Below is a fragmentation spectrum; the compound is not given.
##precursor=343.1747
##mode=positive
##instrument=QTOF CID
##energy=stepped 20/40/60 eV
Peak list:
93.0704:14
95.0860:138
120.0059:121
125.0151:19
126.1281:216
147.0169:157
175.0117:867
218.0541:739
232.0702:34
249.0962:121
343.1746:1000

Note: [M+H]+ assumed; M = 343.1747 - 1.0073 = 342.1674 Da.
Searched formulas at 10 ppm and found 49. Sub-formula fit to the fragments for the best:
C16H21F3N4O +2.0 ppm, 100%
C12H23N8O2P -2.1 ppm, 100%
C13H23ClN8O -2.7 ppm, 100%
C14H26N6S2 +4.1 ppm, 99%
C13H22N6O5 +6.6 ppm, 99%
Although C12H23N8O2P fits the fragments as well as C16H21F3N4O does, the formula is C16H21F3N4O (+2.0 ppm, RDBE 7).
The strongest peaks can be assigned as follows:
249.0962 C9H12F3N4O+, loss of C7H10
232.0702 C9H9F3N3O+, loss of C7H13N
218.0541 C8H7F3N3O+, loss of C8H15N
175.0117 C6H2F3N2O+, loss of C10H20N2
147.0169 C5H2F3N2+, loss of C11H20N2O
126.1281 C8H16N+, loss of C8H6F3N3O
95.0860 C7H11+, loss of C9H11F3N4O
Fragment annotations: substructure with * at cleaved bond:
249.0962 *N(C)CCN(*)C(=O)c1cnc(C(F)(F)F)nc1
218.0541 *CCN(*)C(=O)c1cnc(C(F)(F)F)nc1
175.0117 *C(=O)c1cnc(C(F)(F)F)nc1
147.0169 *c1cnc(C(F)(F)F)nc1
We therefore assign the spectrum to CN1CCN(C(=O)c2cnc(C(F)(F)F)nc2)C2(CCCCC2)C1, a compound of formula C16H21F3N4O.
